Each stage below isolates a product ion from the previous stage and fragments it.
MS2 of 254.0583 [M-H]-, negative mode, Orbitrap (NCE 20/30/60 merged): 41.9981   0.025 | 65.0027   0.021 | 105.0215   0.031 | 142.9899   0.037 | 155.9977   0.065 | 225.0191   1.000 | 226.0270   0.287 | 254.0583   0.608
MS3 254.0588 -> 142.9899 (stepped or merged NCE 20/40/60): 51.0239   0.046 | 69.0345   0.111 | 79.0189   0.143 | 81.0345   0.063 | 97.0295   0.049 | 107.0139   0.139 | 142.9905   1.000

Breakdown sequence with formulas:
C12H13ClNO3- -(C6H9NO)-> C6H4ClO2-
1. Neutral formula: C12H14ClNO3
2. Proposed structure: CCOc1cc(C(=O)NC2CC2)cc(Cl)c1O
